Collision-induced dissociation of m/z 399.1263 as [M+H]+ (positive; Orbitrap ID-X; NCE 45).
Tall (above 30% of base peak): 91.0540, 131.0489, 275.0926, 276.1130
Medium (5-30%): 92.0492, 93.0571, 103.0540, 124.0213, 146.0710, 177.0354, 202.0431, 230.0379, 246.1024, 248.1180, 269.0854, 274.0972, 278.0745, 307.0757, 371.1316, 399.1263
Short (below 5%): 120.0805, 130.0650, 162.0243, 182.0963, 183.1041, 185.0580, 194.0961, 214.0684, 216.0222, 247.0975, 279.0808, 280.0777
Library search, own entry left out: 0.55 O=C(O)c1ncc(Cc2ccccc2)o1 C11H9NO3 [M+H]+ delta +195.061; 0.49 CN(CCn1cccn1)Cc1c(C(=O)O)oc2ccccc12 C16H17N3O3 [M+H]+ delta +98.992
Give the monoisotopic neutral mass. 398.1201
Formula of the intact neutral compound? C23H18N4OS
What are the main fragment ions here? 276.1130 C17H14N3O+, 202.0431 C10H8N3S+, 177.0354 C8H7N3S+, 131.0489 C9H7O+, 124.0213 C6H6NS+, 103.0540 C8H7+, 92.0492 C6H6N+, 91.0540 C7H7+
Which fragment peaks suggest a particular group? 91.0540 = benzyl/tropylium
Double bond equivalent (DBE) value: 17
Give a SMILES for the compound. O=C1C(Cc2ccccc2)N=C2c3ccccc3N=C(SCc3ccncc3)N12
